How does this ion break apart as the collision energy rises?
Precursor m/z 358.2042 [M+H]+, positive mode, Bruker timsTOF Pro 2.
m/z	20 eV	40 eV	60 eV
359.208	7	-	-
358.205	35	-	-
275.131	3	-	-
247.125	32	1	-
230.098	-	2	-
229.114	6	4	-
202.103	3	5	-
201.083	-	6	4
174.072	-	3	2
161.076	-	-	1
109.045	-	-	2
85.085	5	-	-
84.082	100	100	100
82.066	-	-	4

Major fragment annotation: 84.082 C5H10N+
From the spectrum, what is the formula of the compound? C19H24FN5O
Translate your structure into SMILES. CC1CCN(C(=O)c2cn(C3CCCNC3)nn2)C1c1cccc(F)c1
